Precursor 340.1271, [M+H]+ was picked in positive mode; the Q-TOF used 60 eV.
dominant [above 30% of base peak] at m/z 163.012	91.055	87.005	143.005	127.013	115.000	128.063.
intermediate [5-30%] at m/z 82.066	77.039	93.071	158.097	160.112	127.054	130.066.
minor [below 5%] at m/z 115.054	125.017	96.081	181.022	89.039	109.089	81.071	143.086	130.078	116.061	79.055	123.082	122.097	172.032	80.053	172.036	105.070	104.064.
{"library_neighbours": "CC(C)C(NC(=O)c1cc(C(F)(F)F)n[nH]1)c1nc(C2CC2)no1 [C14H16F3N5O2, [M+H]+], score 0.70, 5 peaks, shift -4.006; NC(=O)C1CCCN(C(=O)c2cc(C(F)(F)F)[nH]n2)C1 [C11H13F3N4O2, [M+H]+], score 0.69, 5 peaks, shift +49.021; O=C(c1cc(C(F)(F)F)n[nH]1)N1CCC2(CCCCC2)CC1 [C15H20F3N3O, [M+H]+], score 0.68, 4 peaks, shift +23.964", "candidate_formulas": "C16H16F3N3O2 (+1.1 ppm), C15H24Cl2FNO2 (+8.9 ppm), C15H18FN3O5 (-9.5 ppm); 65 CHNOPSFCl formulas within 10 ppm", "formula": "C16H16F3N3O2", "rdbe": "9", "smiles": "O=C(c1cc(C(F)(F)F)n[nH]1)N1CCC(CO)(c2ccccc2)C1", "name": "{3-phenyl-1-[3-(trifluoromethyl)-1H-pyrazole-5-carbonyl]pyrrolidin-3-yl}methanol"}
